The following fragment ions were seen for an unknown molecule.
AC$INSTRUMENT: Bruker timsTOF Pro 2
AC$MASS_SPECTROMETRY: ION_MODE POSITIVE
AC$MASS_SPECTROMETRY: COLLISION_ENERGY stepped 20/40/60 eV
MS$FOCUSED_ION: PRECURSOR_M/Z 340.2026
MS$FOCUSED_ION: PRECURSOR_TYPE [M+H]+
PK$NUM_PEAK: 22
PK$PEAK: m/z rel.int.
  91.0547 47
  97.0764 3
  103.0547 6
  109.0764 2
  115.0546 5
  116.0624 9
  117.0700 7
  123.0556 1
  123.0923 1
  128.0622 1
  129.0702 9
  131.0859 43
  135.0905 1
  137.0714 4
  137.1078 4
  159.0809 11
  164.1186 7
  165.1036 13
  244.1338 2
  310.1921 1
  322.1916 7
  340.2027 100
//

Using [M+H]+, the arithmetic 340.2026 - 1.0073 gives 339.1953 Da for M.
My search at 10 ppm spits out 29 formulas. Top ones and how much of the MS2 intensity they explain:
C17H26FN3O3 -1.5 ppm, 94%
C20H25N3O2 +1.9 ppm, 92%
C13H22FN9O +6.5 ppm, 91%
C17H29N3O2S -8.0 ppm, 87%
Tie-break: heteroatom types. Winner C20H25N3O2 (+1.9 ppm, RDBE 10); runner-up C17H26FN3O3 needs more element kinds.
Which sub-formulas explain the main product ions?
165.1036 C9H13N2O+, loss of C11H13NO
164.1186 C9H14N3+, loss of C11H12O2
159.0809 C11H11O+, loss of C9H15N3O
131.0859 C10H11+, loss of C10H15N3O2
129.0702 C10H9+, loss of C10H17N3O2
116.0624 C9H8+, loss of C11H18N3O2
91.0547 C7H7+, loss of C13H19N3O2; benzyl/tropylium
Result: rac-1-benzyl-N-[(2R,3R)-2-(1-ethyl-1H-imidazol-2-yl)oxolan-3-yl]cyclopropane-1-carboxamide | C20H25N3O2 | CCn1ccnc1C1OCCC1NC(=O)C1(Cc2ccccc2)CC1
